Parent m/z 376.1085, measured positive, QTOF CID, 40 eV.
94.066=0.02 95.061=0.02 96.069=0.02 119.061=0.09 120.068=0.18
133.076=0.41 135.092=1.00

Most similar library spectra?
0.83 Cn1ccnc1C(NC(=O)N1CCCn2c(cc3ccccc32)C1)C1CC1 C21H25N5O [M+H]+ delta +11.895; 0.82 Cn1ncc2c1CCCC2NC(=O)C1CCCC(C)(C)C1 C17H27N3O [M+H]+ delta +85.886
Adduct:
[M+H]+
Which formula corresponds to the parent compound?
C16H17N5O4S
Product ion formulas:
135.092 C8H11N2+; 133.076 C8H9N2+; 120.068 C7H8N2+; 119.061 C7H7N2+
Translate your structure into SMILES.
Cn1ccnc1C(NS(=O)(=O)c1ccc2[nH]c(=O)[nH]c(=O)c2c1)C1CC1
